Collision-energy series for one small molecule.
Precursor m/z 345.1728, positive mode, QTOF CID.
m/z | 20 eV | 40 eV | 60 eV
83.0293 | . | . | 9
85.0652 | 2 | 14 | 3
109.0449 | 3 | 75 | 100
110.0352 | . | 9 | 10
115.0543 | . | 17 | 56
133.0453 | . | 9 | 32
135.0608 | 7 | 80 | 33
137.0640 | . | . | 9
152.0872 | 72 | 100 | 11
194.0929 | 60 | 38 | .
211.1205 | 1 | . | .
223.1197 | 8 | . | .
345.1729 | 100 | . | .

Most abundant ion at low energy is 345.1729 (C18H22FN4O2+); at high energy it is 109.0449 (C7H6F+).
How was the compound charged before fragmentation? [M+H]+. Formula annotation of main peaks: 194.0929 C9H12N3O2+, 152.0872 C9H11FN+, 135.0608 C9H8F+, 133.0453 C9H6F+, 115.0543 C9H7+, 110.0352 C4H4N3O+, 109.0449 C7H6F+, 85.0652 C5H9O+. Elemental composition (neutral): C18H21FN4O2. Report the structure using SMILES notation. C1COC(Cn2cc(NC(=O)NC3CC3c3cccc(F)c3)cn2)C1. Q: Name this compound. 3-[2-(3-fluorophenyl)cyclopropyl]-1-{1-[(oxolan-2-yl)methyl]-1H-pyrazol-4-yl}urea.
